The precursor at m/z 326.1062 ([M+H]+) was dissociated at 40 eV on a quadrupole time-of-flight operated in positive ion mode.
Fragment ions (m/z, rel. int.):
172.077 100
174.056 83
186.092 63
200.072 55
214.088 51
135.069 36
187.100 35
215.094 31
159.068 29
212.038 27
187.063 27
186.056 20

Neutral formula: C15H19NO5S. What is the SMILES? COC(C(=O)N1CCOc2ccc(S(C)(=O)=O)cc21)C1CC1.
